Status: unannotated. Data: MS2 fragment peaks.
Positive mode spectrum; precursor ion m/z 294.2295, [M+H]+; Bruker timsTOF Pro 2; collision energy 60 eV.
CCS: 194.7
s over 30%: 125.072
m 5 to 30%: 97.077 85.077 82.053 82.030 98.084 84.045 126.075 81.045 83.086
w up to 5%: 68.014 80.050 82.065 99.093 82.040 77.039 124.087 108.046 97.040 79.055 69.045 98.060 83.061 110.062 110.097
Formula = C15H27N5O
Smiles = NCCCn1cc(C(=O)NCCCC2CCCCC2)nn1
